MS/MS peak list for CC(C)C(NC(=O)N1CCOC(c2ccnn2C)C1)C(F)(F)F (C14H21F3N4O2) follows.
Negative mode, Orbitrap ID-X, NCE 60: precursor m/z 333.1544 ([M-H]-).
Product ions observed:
TALL [> 30 %]: 66.0348 [C4H4N-] / 81.0458 [C4H5N2-] / 84.0455 [C4H6NO-] / 136.0883 [C7H10N3-] | MEDIUM [5–30 %]: 54.0348 [C3H4N-] / 55.0188 [C3H3O-] / 57.0344 [C3H5O-] / 68.9957 [CF3-] / 123.0567 [C6H7N2O-] | SHORT [≤ 5 %]: 41.9984 [CNO-] / 68.0141 [C3H2NO-] / 93.0460 [C5H5N2-] / 105.0460 [C6H5N2-] / 121.0648 / 126.0363 [C6H5FNO-] / 134.0728 [C7H8N3-]
